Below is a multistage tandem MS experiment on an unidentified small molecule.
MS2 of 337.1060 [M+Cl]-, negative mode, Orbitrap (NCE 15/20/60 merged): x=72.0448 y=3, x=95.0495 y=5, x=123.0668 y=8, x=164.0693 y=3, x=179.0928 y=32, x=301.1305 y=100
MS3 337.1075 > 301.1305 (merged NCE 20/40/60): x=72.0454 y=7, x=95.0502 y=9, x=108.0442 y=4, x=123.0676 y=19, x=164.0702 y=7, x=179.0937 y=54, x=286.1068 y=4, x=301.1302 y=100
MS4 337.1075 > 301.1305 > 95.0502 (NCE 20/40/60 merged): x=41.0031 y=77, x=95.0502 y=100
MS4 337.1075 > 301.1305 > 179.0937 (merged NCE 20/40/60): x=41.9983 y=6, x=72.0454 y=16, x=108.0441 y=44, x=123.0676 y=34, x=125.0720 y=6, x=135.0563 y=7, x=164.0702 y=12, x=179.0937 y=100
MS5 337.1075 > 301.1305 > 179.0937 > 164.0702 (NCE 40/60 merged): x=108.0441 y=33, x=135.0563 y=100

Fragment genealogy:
C15H18ClN4O3- -(ClH)-> C15H17N4O3- -(C9H10N4O2)-> C6H7O-
C15H18ClN4O3- -(ClH)-> C15H17N4O3- -(C7H6O2)-> C8H11N4O- -(CH3)-> C7H8N4O-
formula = C15H18N4O3
smiles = Cc1cc(C(=O)Nc2nn(C)c3c2CC(C)C(=O)N3)c(C)o1
